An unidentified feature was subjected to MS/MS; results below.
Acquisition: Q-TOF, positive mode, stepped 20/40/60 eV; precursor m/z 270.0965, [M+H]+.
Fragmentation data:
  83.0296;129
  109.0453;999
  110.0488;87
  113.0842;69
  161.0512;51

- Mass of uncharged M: 269.0886
- PRECURSOR_FORMULA: C13H17FNO2S+
- Exercise: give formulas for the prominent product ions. 161.0512 C6H11NO2S+, 113.0842 C6H11NO+, 109.0453 C7H6F+
- Formula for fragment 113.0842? C6H11NO+
- Loss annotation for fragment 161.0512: C7H6F
- Peaks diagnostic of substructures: 109.0453 = fluorobenzyl
- What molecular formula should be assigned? C13H16FNO2S
- Compute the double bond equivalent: 6
- Detected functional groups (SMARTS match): amide; benzene ring; aryl fluoride
- Resolved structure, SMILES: O=C(CS(=O)Cc1ccccc1F)NCC1CC1
- Exam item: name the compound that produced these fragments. N-(cyclopropylmethyl)-2-[(2-fluorophenyl)methanesulfinyl]acetamide
